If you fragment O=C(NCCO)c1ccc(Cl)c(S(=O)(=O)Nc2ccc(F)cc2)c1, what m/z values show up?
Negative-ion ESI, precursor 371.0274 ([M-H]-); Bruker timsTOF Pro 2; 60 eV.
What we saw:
strong (>30%): 110.041
medium (5-30%): 109.033 164.050 183.048 184.057
weak (<5%): 90.036 209.051 247.011
CCS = 176.6
